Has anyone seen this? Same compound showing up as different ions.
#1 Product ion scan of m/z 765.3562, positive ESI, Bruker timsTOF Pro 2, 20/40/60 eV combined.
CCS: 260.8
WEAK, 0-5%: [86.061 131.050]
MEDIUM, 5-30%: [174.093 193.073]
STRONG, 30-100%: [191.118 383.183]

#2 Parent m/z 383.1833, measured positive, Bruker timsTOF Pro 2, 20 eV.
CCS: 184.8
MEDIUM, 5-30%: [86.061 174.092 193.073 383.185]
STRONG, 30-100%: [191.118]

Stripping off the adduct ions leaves 382.1745 from 765.3562 as [2M+H]+, 382.1760 from 383.1833 as [M+H]+.
Q: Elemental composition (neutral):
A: C19H22N6O3
Q: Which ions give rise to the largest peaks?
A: from the [M+H]+ precursor, 193.073 C8H9N4O2+, 191.118 C11H15N2O+, 174.092 C11H12NO+, 86.061 C4H8NO+
Q: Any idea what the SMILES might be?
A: Cn1c(=O)c2nc(CN3CCNC(=O)CC3c3ccccc3)[nH]c2n(C)c1=O
